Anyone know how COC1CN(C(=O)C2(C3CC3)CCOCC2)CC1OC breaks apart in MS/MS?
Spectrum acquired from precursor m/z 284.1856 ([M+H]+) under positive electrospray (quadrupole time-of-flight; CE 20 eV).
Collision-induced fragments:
125.096 <100>
284.186 <70>
132.102 <42>
95.086 <41>
81.070 <29>
254.175 <21>
158.082 <20>
100.040 <18>
